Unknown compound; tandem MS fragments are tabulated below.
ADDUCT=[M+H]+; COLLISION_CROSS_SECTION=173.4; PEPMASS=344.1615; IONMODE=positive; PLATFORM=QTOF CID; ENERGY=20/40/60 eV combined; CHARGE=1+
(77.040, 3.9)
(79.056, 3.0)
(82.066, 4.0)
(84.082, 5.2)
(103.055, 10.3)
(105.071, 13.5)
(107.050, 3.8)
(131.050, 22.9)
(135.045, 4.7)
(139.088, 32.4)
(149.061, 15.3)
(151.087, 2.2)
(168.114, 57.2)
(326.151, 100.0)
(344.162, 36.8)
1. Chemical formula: C18H21N3O4
2. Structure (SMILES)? Cc1noc(C2CCCN(C(=O)CCc3ccc(C(=O)O)cc3)C2)n1
3. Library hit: 4-{3-[3-(3-methyl-1,2,4-oxadiazol-5-yl)piperidin-1-yl]-3-oxopropyl}benzoic acid
